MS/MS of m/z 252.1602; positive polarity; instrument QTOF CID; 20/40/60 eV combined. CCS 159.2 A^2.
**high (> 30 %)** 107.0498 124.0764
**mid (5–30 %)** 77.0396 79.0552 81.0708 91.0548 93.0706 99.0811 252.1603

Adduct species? [M+H]+
Which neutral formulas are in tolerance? C11H22FNO4 (-1.4 ppm), C14H21NO3 (+3.1 ppm), C12H23F2NS (+4.0 ppm), C8H22N5O2P (+7.2 ppm); 8 CHNOPSFCl formulas within 10 ppm
What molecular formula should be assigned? C14H21NO3
What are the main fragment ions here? 124.0764 C7H10NO+; 107.0498 C7H7O+; 77.0396 C6H5+
Give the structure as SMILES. OCCC1(NCc2cccc(O)c2)CCOCC1
